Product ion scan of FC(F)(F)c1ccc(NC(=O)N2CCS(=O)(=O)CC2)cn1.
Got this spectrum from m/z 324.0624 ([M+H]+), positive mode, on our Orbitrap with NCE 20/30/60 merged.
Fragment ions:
```
1) 189.027, 1.00 (C7H4F3N2O+)
2) 187.031, 0.85
3) 136.042, 0.26 (C4H10NO2S+)
4) 324.062, 0.16 (C11H13F3N3O3S+)
5) 165.029, 0.05
6) 137.034, 0.04
7) 56.049, 0.04 (C3H6N+)
8) 169.021, 0.04 (C7H3F2N2O+)
9) 141.026, 0.03 (C6H3F2N2+)
10) 167.025, 0.02
```
